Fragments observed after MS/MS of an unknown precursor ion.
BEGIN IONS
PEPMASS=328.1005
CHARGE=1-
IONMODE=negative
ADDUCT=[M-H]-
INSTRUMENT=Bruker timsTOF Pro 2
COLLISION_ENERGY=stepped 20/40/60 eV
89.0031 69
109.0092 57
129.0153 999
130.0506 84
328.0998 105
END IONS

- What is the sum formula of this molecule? C15H17F2NO5
- SMILES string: Fc1ccc(OCCCC(=O)N2CCOCC2C(=O)O)c(F)c1
- Name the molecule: 4-[4-(2,4-difluorophenoxy)butanoyl]morpholine-3-carboxylic acid
